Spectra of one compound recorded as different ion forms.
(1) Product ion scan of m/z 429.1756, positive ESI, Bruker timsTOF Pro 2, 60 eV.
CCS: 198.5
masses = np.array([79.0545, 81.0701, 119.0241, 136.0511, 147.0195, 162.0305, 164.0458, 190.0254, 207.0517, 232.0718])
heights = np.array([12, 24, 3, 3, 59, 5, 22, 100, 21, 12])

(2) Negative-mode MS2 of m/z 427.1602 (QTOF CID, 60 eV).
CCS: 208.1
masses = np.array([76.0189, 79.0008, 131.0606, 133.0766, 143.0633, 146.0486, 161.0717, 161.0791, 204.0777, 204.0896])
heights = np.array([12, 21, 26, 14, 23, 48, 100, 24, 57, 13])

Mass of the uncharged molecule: 428.1683 from 429.1756 as [M+H]+; 428.1675 from 427.1602 as [M-H]-.
formula: C19H23F3N4O4
fragments: from the [M+H]+ precursor, 232.0718 C11H10N3O3+; 207.0517 C8H7N4O3+; 164.0458 C7H6N3O2+; 147.0195 C7H3N2O2+; 81.0701 C6H9+
smiles: CCCn1c(=O)[nH]c(=O)c2cc(C(=O)NC3CCCC(OCC(F)(F)F)C3)cnc21
